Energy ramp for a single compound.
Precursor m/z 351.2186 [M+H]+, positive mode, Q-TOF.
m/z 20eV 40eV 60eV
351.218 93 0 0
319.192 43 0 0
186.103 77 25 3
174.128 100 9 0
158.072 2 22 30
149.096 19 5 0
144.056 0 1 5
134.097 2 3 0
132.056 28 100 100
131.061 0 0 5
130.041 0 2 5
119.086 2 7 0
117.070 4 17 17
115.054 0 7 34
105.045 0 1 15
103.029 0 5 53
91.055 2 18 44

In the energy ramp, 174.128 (C12H16N+) starts as the base peak and 132.056 (C7H6N3+) ends as it.
{"fragments": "319.192 C20H23N4+; 186.103 C11H12N3+; 174.128 C12H16N+; 158.072 C9H8N3+; 149.096 C10H13O+; 132.056 C7H6N3+; 117.070 C9H9+; 115.054 C9H7+", "formula": "C21H26N4O", "smiles": "COC(c1ccccc1)C(C)NC1CCN(c2ccc(C#N)cn2)CC1"}
